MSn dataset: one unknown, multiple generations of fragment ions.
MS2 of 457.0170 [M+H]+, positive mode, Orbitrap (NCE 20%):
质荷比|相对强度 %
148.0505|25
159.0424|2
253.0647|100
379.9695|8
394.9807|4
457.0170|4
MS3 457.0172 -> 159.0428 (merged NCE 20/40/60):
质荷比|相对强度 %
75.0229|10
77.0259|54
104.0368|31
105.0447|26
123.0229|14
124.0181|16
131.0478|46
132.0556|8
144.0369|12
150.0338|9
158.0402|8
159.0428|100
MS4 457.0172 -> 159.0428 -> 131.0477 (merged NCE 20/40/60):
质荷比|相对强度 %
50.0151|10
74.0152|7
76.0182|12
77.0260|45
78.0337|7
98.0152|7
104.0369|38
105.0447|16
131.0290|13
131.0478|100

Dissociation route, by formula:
C16H15FIN4O3+ -(C8H10FINO2)-> C8H5N3O+ -(CO)-> C7H5N3+
- Based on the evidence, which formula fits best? C16H14FIN4O3
- What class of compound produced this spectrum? Imidazopyridines
- Which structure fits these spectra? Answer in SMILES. O=C(NOCCO)c1ccc2cncn2c1Nc1ccc(I)cc1F
